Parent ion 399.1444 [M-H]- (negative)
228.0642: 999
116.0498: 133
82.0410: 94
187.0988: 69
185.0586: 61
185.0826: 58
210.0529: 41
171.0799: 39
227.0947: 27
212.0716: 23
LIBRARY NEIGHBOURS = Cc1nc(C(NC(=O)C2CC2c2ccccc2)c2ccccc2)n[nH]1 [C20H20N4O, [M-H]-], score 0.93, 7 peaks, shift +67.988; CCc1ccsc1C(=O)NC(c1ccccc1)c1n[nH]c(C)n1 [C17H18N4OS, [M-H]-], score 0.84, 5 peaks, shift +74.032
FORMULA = C21H19F3N4O
GROUPS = amide, benzene ring, trifluoromethyl
SMILES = Cc1nc(C(NC(=O)C2CC2c2ccc(C(F)(F)F)cc2)c2ccccc2)n[nH]1
INSTRUMENT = Bruker timsTOF Pro 2
COLLISION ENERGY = 40 eV
CCS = 204.0
